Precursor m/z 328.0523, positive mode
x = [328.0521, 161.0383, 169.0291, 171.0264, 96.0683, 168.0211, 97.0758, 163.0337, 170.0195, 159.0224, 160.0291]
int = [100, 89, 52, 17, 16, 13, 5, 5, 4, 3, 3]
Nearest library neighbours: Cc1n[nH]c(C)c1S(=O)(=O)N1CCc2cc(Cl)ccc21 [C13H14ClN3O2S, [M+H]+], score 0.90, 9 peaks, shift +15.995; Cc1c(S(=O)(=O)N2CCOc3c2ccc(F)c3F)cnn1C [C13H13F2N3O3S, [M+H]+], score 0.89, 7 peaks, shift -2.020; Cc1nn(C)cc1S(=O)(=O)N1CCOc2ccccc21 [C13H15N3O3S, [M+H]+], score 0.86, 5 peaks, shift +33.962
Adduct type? [M+H]+
What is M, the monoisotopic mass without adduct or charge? 327.0444
Deduce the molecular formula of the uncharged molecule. C13H14ClN3O3S
Fragment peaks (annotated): 168.0211 C8H7ClNO+; 97.0758 C5H9N2+; 96.0683 C5H8N2+
Top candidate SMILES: c1c(Cl)ccc2c1N(S(=O)(=O)c1c(C)n[nH]c1C)CCO2
Instrument: Bruker timsTOF Pro 2
Collision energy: 20 eV
CCS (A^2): 170.1
